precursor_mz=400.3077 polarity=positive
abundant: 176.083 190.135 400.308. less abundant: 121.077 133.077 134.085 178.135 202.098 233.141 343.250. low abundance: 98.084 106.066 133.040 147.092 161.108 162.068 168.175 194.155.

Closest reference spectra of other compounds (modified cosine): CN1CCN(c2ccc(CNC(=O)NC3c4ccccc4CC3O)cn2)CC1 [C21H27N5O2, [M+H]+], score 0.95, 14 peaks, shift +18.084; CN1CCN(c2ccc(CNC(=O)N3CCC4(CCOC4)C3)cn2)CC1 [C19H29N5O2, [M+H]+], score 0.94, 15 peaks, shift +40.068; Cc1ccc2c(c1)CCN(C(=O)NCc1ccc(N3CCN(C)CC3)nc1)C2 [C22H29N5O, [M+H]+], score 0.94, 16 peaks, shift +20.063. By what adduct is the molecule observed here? [M+H]+. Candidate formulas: C23H37N5O (+1.5 ppm), C23H45NS2 (+2.7 ppm), C22H42ClN3O (-3.0 ppm), C22H41NO5 (+4.9 ppm); 12 CHNOPSFCl formulas within 10 ppm. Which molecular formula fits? C23H37N5O. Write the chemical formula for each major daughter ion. 343.250 C20H31N4O+; 233.141 C12H17N4O+; 190.135 C11H16N3+; 178.135 C10H16N3+; 176.083 C9H10N3O+; 134.085 C8H10N2+; 133.077 C8H9N2+; 121.077 C7H9N2+. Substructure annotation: tertiary amine, urea, pyridine, piperazine. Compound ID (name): N-{[6-(4-methylpiperazin-1-yl)pyridin-3-yl]methyl}-9-azaspiro[5.6]dodecane-9-carboxamide. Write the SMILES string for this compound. CN1CCN(c2ccc(CNC(=O)N3CCCC4(CCCCC4)CC3)cn2)CC1. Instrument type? Bruker timsTOF Pro 2. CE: 20/40/60 eV combined. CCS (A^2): 210.0.
